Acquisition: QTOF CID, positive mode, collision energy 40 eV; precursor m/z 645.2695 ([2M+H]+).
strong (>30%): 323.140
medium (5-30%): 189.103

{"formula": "C19H18N2O3", "fragments": "323.140 C19H19N2O3+, 189.103 C11H13N2O+", "groups": "amide; phenol; benzene ring", "smiles": "Cc1coc(-c2ccc(C)c(NC(=O)Cc3ccccc3O)c2)n1"}
